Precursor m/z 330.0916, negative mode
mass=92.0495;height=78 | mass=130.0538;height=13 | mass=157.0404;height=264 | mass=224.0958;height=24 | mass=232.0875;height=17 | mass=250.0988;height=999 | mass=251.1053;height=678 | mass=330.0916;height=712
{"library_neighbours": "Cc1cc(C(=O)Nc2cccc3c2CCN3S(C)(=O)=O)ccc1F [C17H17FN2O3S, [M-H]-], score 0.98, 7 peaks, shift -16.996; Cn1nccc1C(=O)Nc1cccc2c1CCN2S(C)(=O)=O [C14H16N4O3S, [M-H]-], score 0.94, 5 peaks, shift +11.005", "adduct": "[M-H]-", "formula": "C16H17N3O3S", "groups": "amide; aniline nitrogen; sulfonamide; benzene ring; pyridine", "smiles": "N(C(=O)c1ccc(C)nc1)c1cccc2c1CCN2S(C)(=O)=O", "instrument": "Bruker timsTOF Pro 2", "collision_energy": "20/40/60 eV combined", "ccs": "199.1"}
